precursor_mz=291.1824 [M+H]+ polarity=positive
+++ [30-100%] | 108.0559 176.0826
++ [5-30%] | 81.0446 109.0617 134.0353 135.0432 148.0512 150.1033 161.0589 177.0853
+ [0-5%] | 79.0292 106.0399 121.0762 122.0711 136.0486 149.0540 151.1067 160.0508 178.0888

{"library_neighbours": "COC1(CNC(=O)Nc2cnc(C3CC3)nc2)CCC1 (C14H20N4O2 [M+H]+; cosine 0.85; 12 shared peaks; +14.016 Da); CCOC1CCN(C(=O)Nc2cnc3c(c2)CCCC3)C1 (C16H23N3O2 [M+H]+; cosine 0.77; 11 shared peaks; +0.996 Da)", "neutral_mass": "290.1743", "candidate_formulas": "C8H22N10S (+0.6 ppm), C15H22N4O2 (+2.9 ppm), C14H27ClN2O2 (-3.4 ppm); 12 CHNOPSFCl formulas within 10 ppm", "formula": "C15H22N4O2", "precursor_ion": "C15H23N4O2+", "groups": "urea; pyrimidine", "smiles": "O=C(Nc1cnc(CC2CC2)nc1)NC1CC(OCC)C1", "name": "1-[2-(cyclopropylmethyl)pyrimidin-5-yl]-3-[(1r,3r)-3-ethoxycyclobutyl]urea", "instrument": "Bruker timsTOF Pro 2", "collision_energy": "40 eV", "ccs": "180.8"}
